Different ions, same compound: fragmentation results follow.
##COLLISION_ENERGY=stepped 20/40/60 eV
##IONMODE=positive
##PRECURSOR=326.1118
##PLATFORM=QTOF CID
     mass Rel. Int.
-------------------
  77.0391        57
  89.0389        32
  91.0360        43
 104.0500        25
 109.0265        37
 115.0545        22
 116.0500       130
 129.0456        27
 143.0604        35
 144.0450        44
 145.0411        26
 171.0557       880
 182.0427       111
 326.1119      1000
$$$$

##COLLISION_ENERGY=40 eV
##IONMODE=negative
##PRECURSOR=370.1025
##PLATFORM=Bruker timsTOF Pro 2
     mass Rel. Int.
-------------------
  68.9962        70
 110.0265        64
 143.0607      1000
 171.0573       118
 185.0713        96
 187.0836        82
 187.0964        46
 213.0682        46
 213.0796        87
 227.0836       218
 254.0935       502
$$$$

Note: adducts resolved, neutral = 325.1045 from 326.1118 as [M+H]+; 325.1043 from 370.1025 as [M+HCOO]-.
formula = C15H14F3N3O2
fragments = from the [M+H]+ precursor, 182.0427 C6H7F3NO2+, 171.0557 C10H7N2O+, 144.0450 C6H7FNO2+, 91.0360 C4H5F2+, 77.0391 C6H5+
smiles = O=C(c1cnn(-c2ccccc2)c1)N1CCC(O)(C(F)(F)F)C1
